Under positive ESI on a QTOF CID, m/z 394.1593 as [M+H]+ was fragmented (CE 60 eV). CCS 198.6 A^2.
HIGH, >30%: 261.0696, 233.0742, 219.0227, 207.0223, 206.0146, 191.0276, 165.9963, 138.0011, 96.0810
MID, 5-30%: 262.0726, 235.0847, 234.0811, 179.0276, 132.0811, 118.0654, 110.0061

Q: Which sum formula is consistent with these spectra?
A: C22H23N3O2S
Q: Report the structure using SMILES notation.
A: Cc1c(C(=O)N2c3ccccc3CC2C)sc2nc3n(c(=O)c12)CCCCC3
